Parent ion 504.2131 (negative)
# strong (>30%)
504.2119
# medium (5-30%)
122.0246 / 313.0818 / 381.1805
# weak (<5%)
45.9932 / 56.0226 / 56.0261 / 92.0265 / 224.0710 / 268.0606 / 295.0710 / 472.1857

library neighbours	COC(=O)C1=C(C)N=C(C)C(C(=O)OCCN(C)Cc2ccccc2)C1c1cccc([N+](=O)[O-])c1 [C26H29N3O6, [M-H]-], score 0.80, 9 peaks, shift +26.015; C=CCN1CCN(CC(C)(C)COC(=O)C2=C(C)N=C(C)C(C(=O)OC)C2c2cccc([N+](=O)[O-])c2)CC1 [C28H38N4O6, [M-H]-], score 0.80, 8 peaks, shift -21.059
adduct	[M-H]-
neutral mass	505.2213
formula	C28H31N3O6
precursor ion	C28H30N3O6-
fragments	472.1857 C27H26N3O5-; 381.1805 C22H25N2O4-; 313.0818 C16H13N2O5-; 268.0606 C15H10NO4-; 122.0246 C6H4NO2-
instrument	Orbitrap ID-X
collision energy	NCE 20%
